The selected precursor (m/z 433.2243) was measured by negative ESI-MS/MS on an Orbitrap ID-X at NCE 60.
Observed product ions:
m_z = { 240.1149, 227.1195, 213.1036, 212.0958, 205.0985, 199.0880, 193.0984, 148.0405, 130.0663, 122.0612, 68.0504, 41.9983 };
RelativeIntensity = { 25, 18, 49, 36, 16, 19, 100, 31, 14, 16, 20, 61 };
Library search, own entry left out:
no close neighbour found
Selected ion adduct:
[M-H]-
Possible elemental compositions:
C25H30N4O3 (-0.5 ppm), C22H37ClF2N2S (-4.2 ppm), C15H37ClFN6O3P (-5.0 ppm); 53 CHNOPSFCl formulas within 5 ppm
What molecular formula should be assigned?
C25H30N4O3
Annotate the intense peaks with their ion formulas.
240.1149 C14H14N3O-, 213.1036 C13H13N2O-, 212.0958 C13H12N2O-, 199.0880 C12H11N2O-, 193.0984 C10H13N2O2-, 148.0405 C8H6NO2-, 68.0504 C4H6N-, 41.9983 CNO-
List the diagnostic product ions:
41.9983 = cyanate
What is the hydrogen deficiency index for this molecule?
13
Superclass/class:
Carboxylic acids and derivatives
Structure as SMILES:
COc1cccc(CNC(=O)CN2CCC3(CC2)N=C(c2ccc(C)c(C)c2)C(=O)N3)c1
